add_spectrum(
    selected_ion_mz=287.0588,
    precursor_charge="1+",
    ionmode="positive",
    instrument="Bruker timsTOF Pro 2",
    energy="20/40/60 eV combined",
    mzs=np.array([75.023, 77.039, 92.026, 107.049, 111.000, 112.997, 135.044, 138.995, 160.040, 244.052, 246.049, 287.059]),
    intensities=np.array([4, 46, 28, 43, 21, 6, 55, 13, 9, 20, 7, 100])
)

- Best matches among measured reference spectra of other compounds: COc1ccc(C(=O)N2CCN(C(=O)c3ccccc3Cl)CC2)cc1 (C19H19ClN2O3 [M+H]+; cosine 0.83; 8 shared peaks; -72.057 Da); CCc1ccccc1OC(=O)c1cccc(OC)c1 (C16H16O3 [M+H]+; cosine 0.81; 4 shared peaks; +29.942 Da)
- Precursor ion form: [M+H]+
- What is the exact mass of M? 286.0509
- Which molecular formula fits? C15H11ClN2O2
- What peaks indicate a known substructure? 77.039 = phenyl
- Output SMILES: c1(-c2cccc(Cl)c2)nnc(-c2cccc(OC)c2)o1
- What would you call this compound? 2-(3-chlorophenyl)-5-(3-methoxyphenyl)-1,3,4-oxadiazole
